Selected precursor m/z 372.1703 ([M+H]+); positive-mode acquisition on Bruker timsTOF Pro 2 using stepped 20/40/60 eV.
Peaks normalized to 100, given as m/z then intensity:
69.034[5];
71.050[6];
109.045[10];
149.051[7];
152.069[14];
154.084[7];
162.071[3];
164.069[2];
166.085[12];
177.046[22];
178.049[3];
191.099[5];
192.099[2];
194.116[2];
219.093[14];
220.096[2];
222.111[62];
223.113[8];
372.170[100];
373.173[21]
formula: C18H21F4N3O
smiles: Cc1ccc(-c2noc(CCCN3CCC(C(F)(F)F)CC3)n2)cc1F
